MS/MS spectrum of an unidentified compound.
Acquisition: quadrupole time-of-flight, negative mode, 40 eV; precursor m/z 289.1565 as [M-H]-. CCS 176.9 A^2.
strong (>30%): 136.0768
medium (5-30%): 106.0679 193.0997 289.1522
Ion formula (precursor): C16H21N2O3-
Major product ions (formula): 193.0997 C10H13N2O2-; 136.0768 C8H10NO-; 106.0679 C7H8N-
Lost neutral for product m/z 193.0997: C6H8O
Write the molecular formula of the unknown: C16H22N2O3
functional_groups: amide; lactam; methoxy; benzene ring
Best-matching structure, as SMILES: COCc1cccc(NC(=O)CN2CCCCCC2=O)c1
Common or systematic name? N-[3-(methoxymethyl)phenyl]-2-(2-oxoazepan-1-yl)acetamide
